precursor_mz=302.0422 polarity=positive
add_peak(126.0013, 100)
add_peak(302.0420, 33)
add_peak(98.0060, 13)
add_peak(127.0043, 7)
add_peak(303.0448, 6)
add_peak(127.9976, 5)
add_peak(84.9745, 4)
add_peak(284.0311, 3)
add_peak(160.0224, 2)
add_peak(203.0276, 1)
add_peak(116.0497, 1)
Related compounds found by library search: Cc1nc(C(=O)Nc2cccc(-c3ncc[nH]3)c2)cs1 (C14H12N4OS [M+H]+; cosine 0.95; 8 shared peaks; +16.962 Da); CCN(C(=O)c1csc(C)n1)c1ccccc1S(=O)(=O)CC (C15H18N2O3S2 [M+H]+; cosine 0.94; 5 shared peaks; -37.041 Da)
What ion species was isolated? [M+H]+
Candidate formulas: C14H11N3OS2 (+1.9 ppm), C10H8F5NO4 (-8.1 ppm), C14H8FN3O2S (+9.3 ppm); 62 CHNOPSFCl formulas within 10 ppm
Assigned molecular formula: C14H11N3OS2
Determine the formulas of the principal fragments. 284.0311 C14H10N3S2+, 126.0013 C5H4NOS+, 98.0060 C4H4NS+
Structure, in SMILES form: Cc1nc(C(=O)Nc2cccc(-c3nccs3)c2)cs1
Instrument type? Bruker timsTOF Pro 2
CE: stepped 20/40/60 eV
Collision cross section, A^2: 171.7
